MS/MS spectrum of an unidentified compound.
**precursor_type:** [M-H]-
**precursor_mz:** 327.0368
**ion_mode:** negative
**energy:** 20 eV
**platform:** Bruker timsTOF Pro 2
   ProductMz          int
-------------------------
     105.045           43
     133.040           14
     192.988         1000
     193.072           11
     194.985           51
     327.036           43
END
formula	C17H13ClN2OS
smiles	O=C(NCc1cccnc1)c1ccc(-c2ccc(Cl)cc2)s1
name	5-(4-chlorophenyl)-N-[(pyridin-3-yl)methyl]thiophene-2-carboxamide
